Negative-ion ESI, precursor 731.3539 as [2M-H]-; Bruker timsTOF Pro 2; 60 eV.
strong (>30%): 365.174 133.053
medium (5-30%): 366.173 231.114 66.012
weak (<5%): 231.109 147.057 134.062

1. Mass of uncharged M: 366.1804
2. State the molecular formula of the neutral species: C19H22N6O2
3. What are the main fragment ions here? 365.174 C19H21N6O2-, 231.114 C13H15N2O2-, 133.053 C6H5N4-
4. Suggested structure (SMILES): CCC(C)C(=O)Nc1cccc(CNC(=O)c2nc3nccc(C)n3n2)c1
